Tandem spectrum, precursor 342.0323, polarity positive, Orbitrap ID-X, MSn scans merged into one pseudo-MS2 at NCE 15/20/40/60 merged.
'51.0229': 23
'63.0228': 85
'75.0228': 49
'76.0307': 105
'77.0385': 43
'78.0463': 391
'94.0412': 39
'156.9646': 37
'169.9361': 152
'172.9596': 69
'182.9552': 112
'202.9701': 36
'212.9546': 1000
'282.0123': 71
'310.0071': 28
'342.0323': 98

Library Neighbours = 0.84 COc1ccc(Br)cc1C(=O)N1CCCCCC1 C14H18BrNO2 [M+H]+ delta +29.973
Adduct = [M+H]+
Neutral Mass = 341.0263
Formula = C14H16BrNO4
Smiles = COC(=O)C1CCCN1C(=O)c1ccc(OC)c(Br)c1
